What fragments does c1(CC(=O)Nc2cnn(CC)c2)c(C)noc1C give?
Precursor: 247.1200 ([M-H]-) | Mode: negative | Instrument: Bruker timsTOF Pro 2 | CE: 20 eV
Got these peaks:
strong (>30%): 110.0615 247.1202
medium (5-30%): 69.0347 92.0514 108.0199 136.0520 206.0931
Ion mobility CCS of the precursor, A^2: 162.5
